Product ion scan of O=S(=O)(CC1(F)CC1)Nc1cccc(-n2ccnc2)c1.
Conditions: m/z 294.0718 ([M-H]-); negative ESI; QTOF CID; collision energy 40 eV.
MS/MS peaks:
**+ up to 5%** 67.0293 [C3H3N2-] 107.0609
**+++ over 30%** 157.0643 158.0720 [C9H8N3-] 156.0568 [C9H6N3-]
Ion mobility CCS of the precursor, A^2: 165.2
